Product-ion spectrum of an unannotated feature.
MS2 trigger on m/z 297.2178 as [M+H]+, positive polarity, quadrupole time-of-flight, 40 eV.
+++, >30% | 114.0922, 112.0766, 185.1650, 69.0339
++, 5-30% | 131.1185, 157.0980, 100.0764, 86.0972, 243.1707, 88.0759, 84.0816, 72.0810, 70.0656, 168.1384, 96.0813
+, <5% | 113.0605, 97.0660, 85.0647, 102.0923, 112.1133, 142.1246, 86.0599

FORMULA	C16H28N2O3
SMILES	CC1OCCC1C(=O)N(CC1CC1)CC1CN(C)CCO1
